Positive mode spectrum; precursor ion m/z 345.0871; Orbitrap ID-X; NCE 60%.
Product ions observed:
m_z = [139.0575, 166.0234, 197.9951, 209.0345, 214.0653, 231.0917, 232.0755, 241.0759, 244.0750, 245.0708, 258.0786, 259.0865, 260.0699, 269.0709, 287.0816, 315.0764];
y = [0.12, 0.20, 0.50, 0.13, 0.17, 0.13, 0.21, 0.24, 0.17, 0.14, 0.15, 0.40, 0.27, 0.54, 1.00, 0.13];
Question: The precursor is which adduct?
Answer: [M+H]+
Question: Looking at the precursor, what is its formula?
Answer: C20H13N2O4+
Question: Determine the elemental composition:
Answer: C20H12N2O4
Question: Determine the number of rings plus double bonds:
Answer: 16
Question: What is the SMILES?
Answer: N#Cc1c(-c2ccc3c(c2)OCO3)c2c([nH]c1=O)-c1ccccc1OC2
